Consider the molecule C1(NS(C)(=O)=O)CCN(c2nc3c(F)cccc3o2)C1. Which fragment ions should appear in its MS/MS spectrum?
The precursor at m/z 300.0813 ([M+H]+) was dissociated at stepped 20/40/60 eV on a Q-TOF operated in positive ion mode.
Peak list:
300.0823:100[C12H15FN3O3S+] 165.0468:29[C8H6FN2O+] 205.0779:10[C11H10FN2O+] 138.0354:7[C7H5FNO+] 153.0466:5[C7H6FN2O+] 176.0596:4 193.0660:4 151.0428:3 179.0624:3[C9H8FN2O+] 206.0759:3 178.0596:2 137.0277:2 189.0475:2 152.0427:2 177.0505:2 83.0301:2
Collision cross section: 160.3
